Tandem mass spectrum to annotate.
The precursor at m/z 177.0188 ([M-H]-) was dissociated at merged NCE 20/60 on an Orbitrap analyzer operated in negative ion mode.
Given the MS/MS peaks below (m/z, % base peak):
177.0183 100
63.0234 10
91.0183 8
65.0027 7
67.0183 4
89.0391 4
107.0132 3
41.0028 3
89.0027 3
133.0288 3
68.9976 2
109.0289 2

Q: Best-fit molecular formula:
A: C9H6O4
Q: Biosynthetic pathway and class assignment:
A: Polyketides / Chromanes / Chromones
Q: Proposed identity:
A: 5,7-Dihydroxychromone
Q: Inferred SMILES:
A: O=c1ccoc2cc(O)cc(O)c12
